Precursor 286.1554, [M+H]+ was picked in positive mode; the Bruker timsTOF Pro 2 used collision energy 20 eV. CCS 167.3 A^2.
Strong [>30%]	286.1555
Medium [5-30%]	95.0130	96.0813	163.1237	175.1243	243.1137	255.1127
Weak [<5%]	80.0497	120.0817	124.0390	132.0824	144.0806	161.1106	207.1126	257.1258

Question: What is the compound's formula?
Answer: C16H19N3O2
Question: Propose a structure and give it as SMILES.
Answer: CN1CCC(CNC(=O)c2ccco2)C1c1cccnc1
Question: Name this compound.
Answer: N-{[(2R,3S)-1-methyl-2-(pyridin-3-yl)pyrrolidin-3-yl]methyl}furan-2-carboxamide
